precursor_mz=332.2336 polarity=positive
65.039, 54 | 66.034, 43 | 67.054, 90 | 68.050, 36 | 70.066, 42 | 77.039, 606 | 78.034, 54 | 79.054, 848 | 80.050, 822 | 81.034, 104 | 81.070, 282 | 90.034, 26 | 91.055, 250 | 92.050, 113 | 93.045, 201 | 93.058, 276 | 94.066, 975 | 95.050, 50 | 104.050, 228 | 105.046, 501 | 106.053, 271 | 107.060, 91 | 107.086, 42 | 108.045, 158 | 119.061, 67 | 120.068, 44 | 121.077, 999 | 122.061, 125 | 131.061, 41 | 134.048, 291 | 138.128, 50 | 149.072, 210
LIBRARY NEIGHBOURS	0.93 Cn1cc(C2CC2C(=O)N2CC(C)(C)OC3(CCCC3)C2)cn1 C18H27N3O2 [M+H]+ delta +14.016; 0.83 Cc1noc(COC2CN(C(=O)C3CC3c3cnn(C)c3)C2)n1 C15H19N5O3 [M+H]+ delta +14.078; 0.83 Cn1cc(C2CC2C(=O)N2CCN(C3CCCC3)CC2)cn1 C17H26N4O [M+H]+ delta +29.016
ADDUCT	[M+H]+
NEUTRAL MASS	331.2260
FORMULA	C19H29N3O2
FRAGMENTS	121.077 C7H9N2+; 94.066 C6H8N+; 80.050 C5H6N+; 79.054 C6H7+; 77.039 C6H5+
SMILES	CCOC1CC(N(C)C(=O)C2CC2c2cnn(C)c2)C12CCCC2
INSTRUMENT	Bruker timsTOF Pro 2
COLLISION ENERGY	60 eV
CCS	185.6
